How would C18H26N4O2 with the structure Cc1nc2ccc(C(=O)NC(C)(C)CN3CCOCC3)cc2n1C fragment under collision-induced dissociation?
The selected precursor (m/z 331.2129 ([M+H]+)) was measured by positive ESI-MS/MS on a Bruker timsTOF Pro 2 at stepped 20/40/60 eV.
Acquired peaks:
173.0725 100
244.1450 92
331.2137 89
145.0769 43
142.1236 19
147.0926 16
172.0881 11
130.0535 8
104.0503 8
190.0979 4
201.1393 4
86.0612 2
